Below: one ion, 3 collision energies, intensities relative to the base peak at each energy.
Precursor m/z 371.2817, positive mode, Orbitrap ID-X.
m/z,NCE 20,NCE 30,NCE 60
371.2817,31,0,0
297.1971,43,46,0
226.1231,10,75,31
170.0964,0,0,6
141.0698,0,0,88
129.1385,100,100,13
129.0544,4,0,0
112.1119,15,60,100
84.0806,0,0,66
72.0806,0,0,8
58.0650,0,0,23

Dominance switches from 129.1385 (C7H17N2+) to 112.1119 (C7H14N+) across the collision energy range.
adduct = [M+H]+
fragments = 297.1971 C19H25N2O+, 226.1231 C15H16NO+, 141.0698 C11H9+, 129.1385 C7H17N2+, 112.1119 C7H14N+, 84.0806 C5H10N+, 58.0650 C3H8N+
formula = C22H34N4O
name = Naspm
smiles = NCCCNCCCCNCCCNC(=O)Cc1cccc2ccccc12
